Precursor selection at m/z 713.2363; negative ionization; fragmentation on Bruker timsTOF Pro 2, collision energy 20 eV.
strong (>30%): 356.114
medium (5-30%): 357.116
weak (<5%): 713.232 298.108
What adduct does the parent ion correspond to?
[2M-H]-
Molecule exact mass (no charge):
357.1212
Composition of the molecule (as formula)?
C19H19NO6
Identify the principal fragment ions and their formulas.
356.114 C19H18NO6-
functional_groups:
carboxylic acid, amide, methoxy, benzene ring
Identify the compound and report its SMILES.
COc1ccc(C(=O)NC2COc3ccccc3C2)cc1OCC(=O)O
Identity:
2-{5-[(3,4-dihydro-2H-1-benzopyran-3-yl)carbamoyl]-2-methoxyphenoxy}acetic acid
